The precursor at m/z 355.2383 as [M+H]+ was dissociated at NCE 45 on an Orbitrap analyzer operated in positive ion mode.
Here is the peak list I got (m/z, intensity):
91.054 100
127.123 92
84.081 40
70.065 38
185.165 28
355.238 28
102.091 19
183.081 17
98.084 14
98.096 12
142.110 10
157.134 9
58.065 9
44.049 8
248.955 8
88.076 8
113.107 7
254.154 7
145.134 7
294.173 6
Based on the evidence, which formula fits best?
C22H30N2O2
Deduced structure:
C(CCO)N1CCN(CCCOc2ccccc2-c2ccccc2)CC1
